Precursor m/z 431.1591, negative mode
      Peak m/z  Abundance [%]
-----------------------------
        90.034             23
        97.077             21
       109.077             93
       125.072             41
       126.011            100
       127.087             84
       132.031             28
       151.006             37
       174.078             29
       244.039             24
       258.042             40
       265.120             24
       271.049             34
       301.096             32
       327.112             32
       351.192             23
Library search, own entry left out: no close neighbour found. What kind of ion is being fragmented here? [M-H]-. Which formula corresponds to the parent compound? C20H25ClN6O3. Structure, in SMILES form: CC(C)C(CO)Nc1nc(Nc2ccc(C(=O)O)c(Cl)c2)c2ncn(C(C)C)c2n1. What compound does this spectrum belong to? Purvalanol B. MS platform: Orbitrap ID-X. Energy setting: NCE 60.
